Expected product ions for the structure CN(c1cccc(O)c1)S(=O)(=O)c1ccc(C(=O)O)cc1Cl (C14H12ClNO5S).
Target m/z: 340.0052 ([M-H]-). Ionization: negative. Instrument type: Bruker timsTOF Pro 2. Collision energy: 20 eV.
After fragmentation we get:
(340.0059 43) (276.0423 2) (260.0393 100) (245.0163 8) (240.0664 29) (196.0771 32) (181.0531 5) (174.9634 8)
CCS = 163.4
